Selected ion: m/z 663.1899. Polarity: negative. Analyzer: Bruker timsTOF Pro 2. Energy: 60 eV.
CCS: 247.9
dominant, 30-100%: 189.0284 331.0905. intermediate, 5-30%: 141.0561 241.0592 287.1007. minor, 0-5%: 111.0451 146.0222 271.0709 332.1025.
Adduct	[2M-H]-
Formula	C14H15F3N2O4
Rdbe	7
Groups	carboxylic acid; amide; pyridine; trifluoromethyl
Name	2-{4-[5-(trifluoromethyl)pyridine-3-amido]oxan-4-yl}acetic acid
Smiles	O=C(O)CC1(NC(=O)c2cncc(C(F)(F)F)c2)CCOCC1
